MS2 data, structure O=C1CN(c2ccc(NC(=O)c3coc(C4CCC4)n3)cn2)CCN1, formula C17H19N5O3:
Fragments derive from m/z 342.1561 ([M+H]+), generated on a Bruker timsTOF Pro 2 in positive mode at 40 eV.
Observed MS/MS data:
strong (>30%): 257.1041 [C13H13N4O2+] 285.1352 [C15H17N4O2+] 162.0668 [C8H8N3O+]
medium (5-30%): 255.0882 [C13H11N4O2+] 286.1337 259.1187 [C13H15N4O2+] 231.0877 [C11H11N4O2+] 271.1199 [C14H15N4O2+] 96.0446 [C5H6NO+] 243.0885 [C12H11N4O2+] 314.1620 [C16H20N5O2+] 150.0556 [C8H8NO2+] 283.1195 [C15H15N4O2+] 160.0513 [C8H6N3O+] 124.0760 [C7H10NO+]
weak (<5%): 122.0238 [C6H4NO2+] 177.0772 [C8H9N4O+] 213.0777 [C11H9N4O+] 241.1088 [C13H13N4O+] 191.0934 [C9H11N4O+]
Collision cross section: 193.6
